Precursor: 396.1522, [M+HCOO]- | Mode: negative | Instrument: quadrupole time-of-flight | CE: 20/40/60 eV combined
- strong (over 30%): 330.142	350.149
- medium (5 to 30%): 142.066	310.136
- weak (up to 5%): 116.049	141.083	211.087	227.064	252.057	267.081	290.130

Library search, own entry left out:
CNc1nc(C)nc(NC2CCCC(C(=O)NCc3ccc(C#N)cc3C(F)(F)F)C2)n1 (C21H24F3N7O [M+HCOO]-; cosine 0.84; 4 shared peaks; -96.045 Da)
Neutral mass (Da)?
351.1558
Write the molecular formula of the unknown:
C18H20F3N3O
Give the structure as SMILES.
N#CC1(c2ccc(C(=O)NC3CCCN(CC(F)(F)F)C3)cc2)CC1
